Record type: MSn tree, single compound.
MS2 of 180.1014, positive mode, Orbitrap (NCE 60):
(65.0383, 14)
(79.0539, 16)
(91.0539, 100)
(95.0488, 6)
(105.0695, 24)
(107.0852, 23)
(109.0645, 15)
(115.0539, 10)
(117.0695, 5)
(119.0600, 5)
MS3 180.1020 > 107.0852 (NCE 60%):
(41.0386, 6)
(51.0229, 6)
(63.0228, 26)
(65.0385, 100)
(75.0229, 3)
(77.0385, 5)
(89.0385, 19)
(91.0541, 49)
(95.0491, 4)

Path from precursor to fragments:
C10H14NO2+ -(C2H3NO2)-> C8H11+
adduct	[M+H]+
formula	C10H13NO2
smiles	Cc1cc(C)cc(C(N)C(=O)O)c1
